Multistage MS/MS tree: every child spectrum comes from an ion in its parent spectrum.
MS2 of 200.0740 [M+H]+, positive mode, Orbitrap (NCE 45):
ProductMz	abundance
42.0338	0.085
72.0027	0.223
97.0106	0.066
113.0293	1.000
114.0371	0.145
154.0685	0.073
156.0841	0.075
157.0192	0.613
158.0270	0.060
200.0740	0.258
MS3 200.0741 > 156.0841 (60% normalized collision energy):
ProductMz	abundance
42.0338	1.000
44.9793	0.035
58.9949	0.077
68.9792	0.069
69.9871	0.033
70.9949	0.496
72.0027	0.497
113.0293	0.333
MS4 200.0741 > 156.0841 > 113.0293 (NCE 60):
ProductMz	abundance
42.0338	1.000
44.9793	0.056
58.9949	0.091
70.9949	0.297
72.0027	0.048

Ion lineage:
C9H14NO2S+ -(CO2)-> C8H14NS+ -(C3H7)-> C5H7NS+
Suggest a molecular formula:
C9H13NO2S
Chemical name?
2-methyl-4-(2-methylpropyl)-1,3-thiazole-5-carboxylic acid
In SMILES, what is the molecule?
Cc1nc(CC(C)C)c(C(=O)O)s1
